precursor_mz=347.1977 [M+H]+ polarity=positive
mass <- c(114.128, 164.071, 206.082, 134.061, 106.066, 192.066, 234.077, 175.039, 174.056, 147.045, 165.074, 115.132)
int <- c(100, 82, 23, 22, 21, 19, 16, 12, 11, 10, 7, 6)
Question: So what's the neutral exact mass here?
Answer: 346.1893
Question: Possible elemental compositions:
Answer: C16H27FN2O5 (+0.1 ppm), C19H26N2O4 (+3.4 ppm), C19H27ClN4 (-5.8 ppm); 38 CHNOPSFCl formulas within 10 ppm
Question: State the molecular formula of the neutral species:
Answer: C19H26N2O4
Question: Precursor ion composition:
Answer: C19H27N2O4+
Question: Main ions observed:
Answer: 234.077 C12H12NO4+; 206.082 C11H12NO3+; 192.066 C10H10NO3+; 175.039 C10H7O3+; 164.071 C9H10NO2+; 134.061 C8H8NO+; 114.128 C7H16N+; 106.066 C7H8N+
Question: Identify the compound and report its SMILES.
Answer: CC(=O)NC(Cc1ccc2c(c1)OCO2)C(=O)N1CCCCCCC1
Question: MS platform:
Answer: Bruker timsTOF Pro 2
Question: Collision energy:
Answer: 20/40/60 eV combined
Question: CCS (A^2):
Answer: 179.7
